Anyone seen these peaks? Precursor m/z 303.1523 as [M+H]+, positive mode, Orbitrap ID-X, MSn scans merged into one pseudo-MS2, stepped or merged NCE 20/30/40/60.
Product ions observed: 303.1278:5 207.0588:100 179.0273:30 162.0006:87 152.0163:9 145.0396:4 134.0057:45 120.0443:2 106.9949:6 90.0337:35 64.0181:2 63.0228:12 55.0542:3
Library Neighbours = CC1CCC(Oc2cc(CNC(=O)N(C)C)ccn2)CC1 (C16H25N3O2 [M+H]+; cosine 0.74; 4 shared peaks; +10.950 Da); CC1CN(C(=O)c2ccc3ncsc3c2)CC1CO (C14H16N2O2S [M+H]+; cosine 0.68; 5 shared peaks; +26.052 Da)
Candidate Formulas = C17H22N2OS (-0.9 ppm), C12H22F4N2S (+3.4 ppm), C14H23FN2O2S (-4.6 ppm); 16 CHNOPSFCl formulas within 5 ppm
Formula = C17H22N2OS
Fragments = 207.0588 C10H11N2OS+, 179.0273 C8H7N2OS+, 162.0006 C8H4NOS+, 145.0396 C8H5N2O+
Smiles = CCSc1nc2ccccc2c(=O)n1C1CCC(C)CC1
